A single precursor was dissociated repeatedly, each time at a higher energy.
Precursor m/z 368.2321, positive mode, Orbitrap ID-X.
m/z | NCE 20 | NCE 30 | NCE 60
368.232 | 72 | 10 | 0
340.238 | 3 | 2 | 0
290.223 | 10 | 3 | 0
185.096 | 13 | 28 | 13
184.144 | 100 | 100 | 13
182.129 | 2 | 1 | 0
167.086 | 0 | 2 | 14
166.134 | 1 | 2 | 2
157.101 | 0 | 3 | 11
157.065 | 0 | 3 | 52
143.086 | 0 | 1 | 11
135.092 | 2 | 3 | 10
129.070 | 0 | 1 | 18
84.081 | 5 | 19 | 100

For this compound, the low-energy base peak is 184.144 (C9H18N3O+) and the high-energy base peak is 84.081 (C5H10N+).
Adduct	[M+H]+
Formula	C22H29N3O2
Smiles	O=C(C1CC12CCCc1ccccc12)N1CCCC(N2CCNCC2=O)C1
